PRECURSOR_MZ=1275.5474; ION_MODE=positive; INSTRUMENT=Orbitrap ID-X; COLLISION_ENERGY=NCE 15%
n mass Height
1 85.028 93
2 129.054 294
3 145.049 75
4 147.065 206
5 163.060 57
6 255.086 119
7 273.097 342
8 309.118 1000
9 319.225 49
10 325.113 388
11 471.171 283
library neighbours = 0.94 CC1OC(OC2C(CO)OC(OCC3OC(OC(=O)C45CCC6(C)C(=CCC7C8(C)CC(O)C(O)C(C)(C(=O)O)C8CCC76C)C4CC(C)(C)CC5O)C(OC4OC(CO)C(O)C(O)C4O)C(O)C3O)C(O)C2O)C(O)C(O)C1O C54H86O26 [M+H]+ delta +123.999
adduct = [M+H]+
formula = C56H90O32
fragments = 471.171 C18H31O14+, 147.065 C6H11O4+, 145.049 C6H9O4+, 129.054 C6H9O3+, 85.028 C4H5O2+
groups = ester, alcohol, glycoside
smiles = C=C1CC23CCC4C(C)(C(=O)OC5OC(CO)C(O)C(OC6OC(CO)C(O)C(O)C6O)C5OC5OC(C)C(O)C(O)C5O)CCCC4(C)C2CCC1(OC1OC(CO)C(O)C(OC2OC(CO)C(O)C(O)C2O)C1OC1OC(CO)C(O)C(O)C1O)C3
name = Rebaudioside n
